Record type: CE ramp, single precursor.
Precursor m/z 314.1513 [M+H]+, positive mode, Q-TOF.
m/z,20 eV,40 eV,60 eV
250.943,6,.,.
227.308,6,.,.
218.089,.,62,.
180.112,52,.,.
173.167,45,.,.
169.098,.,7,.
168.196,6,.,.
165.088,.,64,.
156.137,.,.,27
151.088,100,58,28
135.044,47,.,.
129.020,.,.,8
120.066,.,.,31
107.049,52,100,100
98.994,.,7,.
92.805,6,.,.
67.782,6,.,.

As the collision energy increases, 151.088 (C8H11N2O+) gives way to 107.049 (C7H7O+) as the dominant ion.
1. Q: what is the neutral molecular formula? C17H19N3O3
2. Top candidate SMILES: COCc1ncc2c(n1)CCN(Cc1ccc(C(=O)O)cc1)C2
